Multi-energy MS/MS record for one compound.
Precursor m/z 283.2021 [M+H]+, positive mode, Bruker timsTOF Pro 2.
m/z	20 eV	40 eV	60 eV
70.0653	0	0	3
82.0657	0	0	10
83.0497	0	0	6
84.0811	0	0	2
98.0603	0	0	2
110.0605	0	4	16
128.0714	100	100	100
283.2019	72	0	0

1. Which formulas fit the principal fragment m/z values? 128.0714 C6H10NO2+; 110.0605 C6H8NO+; 82.0657 C5H8N+
2. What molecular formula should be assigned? C15H26N2O3
3. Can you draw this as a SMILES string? CC1CCC(N(C)C(=O)CN2CCC(C(=O)O)C2)CC1
